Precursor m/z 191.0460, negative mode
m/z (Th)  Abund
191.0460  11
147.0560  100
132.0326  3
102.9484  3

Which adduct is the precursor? [M-H]-
Which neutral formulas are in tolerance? C7H10F2N2S (0.0 ppm), C9H8N2O3 (-1.1 ppm)
Chemical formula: C9H8N2O3
Major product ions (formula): 147.0560 C8H7N2O-, 132.0326 C7H4N2O-
Degrees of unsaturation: 7
Which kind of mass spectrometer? Orbitrap ID-X
Which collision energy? 20% (normalized)
